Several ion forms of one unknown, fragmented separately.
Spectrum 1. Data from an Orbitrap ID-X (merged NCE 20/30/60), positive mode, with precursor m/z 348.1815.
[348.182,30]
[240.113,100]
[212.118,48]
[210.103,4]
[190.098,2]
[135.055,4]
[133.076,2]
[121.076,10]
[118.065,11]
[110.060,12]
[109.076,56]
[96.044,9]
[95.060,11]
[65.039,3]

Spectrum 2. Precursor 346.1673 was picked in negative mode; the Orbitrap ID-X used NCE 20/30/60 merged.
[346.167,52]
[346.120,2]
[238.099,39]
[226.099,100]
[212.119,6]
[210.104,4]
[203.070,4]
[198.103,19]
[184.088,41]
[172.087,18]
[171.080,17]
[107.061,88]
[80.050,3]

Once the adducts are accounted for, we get 347.1742 from 348.1815 as [M+H]+, 347.1746 from 346.1673 as [M-H]-.
Molecular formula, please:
C20H21N5O
Annotate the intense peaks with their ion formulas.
from the [M+H]+ precursor, 240.113 C14H14N3O+, 212.118 C13H14N3+, 121.076 C7H9N2+, 109.076 C6H9N2+, 95.060 C5H7N2+
Annotation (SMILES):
Cc1cccc(-c2nnc3n2CC(C(=O)Nc2cc(C)ccn2)CC3)c1
